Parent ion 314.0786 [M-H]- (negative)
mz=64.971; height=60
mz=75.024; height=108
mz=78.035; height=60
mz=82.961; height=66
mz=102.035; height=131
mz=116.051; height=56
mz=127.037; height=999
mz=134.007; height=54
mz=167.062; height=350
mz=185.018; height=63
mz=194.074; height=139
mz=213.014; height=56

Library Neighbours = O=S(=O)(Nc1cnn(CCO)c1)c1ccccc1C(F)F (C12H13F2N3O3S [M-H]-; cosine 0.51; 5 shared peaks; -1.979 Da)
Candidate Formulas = C15H13N3O5 (+1.1 ppm), C13H15F2N3O2S (+1.8 ppm), C14H16F2NO3P (+7.3 ppm); 52 CHNOPSFCl formulas within 10 ppm
Formula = C13H15F2N3O2S
Fragments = 134.007 C7H4NS-, 127.037 C7H5F2-, 78.035 C5H4N-, 75.024 C6H3-, 64.971 HO2S-
Smiles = Cn1cc(CCNS(=O)(=O)c2ccccc2C(F)F)cn1
Instrument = Bruker timsTOF Pro 2
Collision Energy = 60 eV
Ccs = 167.0
